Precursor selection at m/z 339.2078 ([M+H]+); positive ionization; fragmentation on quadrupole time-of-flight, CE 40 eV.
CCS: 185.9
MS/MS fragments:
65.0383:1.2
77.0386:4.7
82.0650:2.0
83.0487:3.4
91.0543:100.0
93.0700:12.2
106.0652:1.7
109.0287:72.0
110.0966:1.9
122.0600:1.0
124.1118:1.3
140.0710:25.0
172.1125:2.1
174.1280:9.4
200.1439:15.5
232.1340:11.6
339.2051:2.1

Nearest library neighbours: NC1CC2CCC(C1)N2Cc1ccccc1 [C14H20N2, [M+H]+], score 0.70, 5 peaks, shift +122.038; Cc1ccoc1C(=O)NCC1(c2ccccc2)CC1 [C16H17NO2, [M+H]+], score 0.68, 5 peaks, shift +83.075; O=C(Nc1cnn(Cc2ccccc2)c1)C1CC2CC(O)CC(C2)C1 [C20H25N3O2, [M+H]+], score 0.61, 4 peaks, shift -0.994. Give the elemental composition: C21H26N2O2. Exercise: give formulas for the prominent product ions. 232.1340 C14H18NO2+; 200.1439 C14H18N+; 174.1280 C12H16N+; 140.0710 C7H10NO2+; 109.0287 C6H5O2+; 93.0700 C7H9+; 91.0543 C7H7+; 77.0386 C6H5+. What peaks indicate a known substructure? 91.0543 = benzyl/tropylium; 77.0386 = phenyl. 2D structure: Cc1occc1C(=O)N(C)C1CC2CCC(C1)N2Cc1ccccc1. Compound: N-{8-benzyl-8-azabicyclo[3.2.1]octan-3-yl}-N,2-dimethylfuran-3-carboxamide.
